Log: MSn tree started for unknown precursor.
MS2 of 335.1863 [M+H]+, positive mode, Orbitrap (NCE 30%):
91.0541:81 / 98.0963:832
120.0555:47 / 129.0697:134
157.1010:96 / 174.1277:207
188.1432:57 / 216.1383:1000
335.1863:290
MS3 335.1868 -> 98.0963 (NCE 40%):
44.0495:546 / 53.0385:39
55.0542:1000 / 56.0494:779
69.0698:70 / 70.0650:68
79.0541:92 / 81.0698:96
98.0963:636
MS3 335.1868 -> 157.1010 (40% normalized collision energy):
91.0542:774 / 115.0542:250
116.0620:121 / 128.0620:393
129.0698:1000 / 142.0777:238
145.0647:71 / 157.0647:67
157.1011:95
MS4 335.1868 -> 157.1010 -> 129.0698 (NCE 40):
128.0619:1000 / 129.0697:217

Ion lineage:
C20H23N4O+ -(C14H11N3O)-> C6H12N+
C20H23N4O+ -(C8H10N4O)-> C12H13+ -(C2H4)-> C10H9+
Molecular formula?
C20H22N4O
Tentative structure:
O=C(Cn1nnc2ccccc21)N1CCCCCC1c1ccccc1
